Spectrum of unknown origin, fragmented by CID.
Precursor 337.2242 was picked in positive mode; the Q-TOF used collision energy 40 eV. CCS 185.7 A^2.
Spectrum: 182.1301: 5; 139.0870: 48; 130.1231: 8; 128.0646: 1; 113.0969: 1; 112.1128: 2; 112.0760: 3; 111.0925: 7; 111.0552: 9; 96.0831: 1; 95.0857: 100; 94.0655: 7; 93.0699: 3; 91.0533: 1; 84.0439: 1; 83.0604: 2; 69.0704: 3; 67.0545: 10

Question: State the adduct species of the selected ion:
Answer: [M+H]+
Question: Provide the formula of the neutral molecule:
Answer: C17H28N4O3
Question: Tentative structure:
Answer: CC(NC(=O)NC1CCCCC1CO)c1nc(C2CCCC2)no1
